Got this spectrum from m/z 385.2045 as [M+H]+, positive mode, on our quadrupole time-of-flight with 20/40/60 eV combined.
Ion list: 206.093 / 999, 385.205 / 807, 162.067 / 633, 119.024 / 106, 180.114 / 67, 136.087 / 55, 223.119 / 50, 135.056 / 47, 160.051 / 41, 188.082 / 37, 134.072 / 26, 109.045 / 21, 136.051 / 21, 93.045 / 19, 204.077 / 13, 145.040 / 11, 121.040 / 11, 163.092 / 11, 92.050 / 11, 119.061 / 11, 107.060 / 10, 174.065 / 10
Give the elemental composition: C21H25FN4O2
Annotated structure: O=C(Nc1ccc(N2CCOCC2)nc1)NC1(c2ccc(F)cc2)CCCC1
